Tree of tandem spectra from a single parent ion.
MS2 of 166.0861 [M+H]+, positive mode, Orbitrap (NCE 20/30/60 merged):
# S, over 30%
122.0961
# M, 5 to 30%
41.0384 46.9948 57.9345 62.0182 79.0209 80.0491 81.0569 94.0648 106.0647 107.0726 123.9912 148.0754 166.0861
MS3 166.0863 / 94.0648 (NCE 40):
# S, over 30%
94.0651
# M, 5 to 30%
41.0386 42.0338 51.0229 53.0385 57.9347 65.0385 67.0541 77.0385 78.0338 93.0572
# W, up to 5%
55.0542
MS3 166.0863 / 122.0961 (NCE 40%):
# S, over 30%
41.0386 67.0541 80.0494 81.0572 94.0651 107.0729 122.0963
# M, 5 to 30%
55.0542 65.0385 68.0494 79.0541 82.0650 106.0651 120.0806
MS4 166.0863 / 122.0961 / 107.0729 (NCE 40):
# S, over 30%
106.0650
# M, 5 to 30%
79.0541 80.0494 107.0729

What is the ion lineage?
C9H12NO2+, minus C3H4O2 gives C6H8N+
C9H12NO2+, minus CO2 gives C8H12N+, minus CH3 gives C7H9N+
- Candidate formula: C9H11NO2
- Output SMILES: Cc1c(C(=O)O)ccn1C1CC1
